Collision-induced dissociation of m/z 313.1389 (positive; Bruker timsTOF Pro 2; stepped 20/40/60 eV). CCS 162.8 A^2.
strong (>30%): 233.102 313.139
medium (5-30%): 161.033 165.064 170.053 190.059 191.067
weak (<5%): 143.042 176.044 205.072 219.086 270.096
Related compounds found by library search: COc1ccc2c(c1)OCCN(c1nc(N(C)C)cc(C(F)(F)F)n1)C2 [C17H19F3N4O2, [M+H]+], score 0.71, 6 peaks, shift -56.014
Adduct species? [M+H]+
Formula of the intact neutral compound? C13H15F3N6
Substructures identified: pyrimidine; trifluoromethyl
Which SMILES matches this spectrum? CN(C)c1cc(C(F)(F)F)nc(N(C)Cc2ncccn2)n1
